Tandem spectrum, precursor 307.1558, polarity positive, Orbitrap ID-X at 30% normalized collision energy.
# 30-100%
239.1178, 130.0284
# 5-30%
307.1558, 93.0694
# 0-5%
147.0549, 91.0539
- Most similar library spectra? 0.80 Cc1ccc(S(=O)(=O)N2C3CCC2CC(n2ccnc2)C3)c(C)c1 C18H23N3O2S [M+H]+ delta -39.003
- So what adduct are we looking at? [M+H]+
- Mass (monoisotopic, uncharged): 306.1481
- Assigned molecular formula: C18H18N4O
- Give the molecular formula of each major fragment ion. 239.1178 C15H15N2O+, 147.0549 C8H7N2O+, 130.0284 C8H4NO+, 93.0694 C7H9+
- Elucidated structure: N#Cc1cccc(C(=O)N2C3CCC2CC(n2cccn2)C3)c1
